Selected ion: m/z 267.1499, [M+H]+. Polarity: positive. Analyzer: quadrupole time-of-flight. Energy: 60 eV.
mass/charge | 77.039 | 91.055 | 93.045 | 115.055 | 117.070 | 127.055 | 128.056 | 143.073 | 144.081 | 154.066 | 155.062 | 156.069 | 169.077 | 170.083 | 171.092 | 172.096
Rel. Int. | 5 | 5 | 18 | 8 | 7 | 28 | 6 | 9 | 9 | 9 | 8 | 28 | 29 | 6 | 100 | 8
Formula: C17H18N2O
Smiles: CC1CC(C(=O)Nc2ccncc2-c2ccccc2)C1
Name: 3-methyl-N-(3-phenylpyridin-4-yl)cyclobutane-1-carboxamide
